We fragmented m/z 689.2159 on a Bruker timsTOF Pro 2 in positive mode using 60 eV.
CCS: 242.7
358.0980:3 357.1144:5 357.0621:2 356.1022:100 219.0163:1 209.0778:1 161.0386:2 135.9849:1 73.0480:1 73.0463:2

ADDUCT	[2M+Na]+
FORMULA	C14H18F3N3OS
GROUPS	urea, thiazole, trifluoromethyl
SMILES	CN(Cc1nc(C(F)(F)F)cs1)C(=O)NCC1CC=CCC1
